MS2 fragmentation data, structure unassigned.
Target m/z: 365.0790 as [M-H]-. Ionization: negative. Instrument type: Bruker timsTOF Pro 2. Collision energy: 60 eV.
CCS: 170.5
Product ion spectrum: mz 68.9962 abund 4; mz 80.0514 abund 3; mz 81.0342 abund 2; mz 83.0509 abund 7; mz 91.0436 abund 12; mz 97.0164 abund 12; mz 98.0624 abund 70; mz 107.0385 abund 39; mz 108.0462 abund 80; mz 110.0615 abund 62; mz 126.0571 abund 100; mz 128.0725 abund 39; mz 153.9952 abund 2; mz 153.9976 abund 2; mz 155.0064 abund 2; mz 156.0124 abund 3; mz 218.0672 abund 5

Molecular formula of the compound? C14H17F3N2O4S. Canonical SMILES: NC(=O)C1(CNc2ccccc2S(=O)(=O)C(F)(F)F)CCOCC1.
